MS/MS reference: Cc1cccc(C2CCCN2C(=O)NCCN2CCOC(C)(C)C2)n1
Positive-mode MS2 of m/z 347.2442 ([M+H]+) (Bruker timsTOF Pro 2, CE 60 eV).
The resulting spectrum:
84.081	808	C5H10N+
94.066	723	C6H8N+
98.097	221	C6H12N+
115.099	214
131.073	736	C9H9N+
134.097	502	C9H12N+
141.103	459	C7H13N2O+
144.081	170	C10H10N+
146.097	683	C10H12N+
161.108	201	C10H13N2+
163.123	186	C10H15N2+
185.129	999	C9H17N2O2+
Ion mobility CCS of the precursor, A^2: 184.9
